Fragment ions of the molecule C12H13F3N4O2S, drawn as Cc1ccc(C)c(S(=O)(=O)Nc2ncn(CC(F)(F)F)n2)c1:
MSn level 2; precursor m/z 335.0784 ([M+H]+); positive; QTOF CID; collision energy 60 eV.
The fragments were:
strong (>30%): 77.039 79.055 83.011 [C2H2F3+] 91.055 97.052 103.055 105.070 143.061 185.082 267.086
medium (5-30%): 70.041 [C2H4N3+] 89.039 [C7H5+] 116.051 118.066 130.065 131.074 133.077 166.046
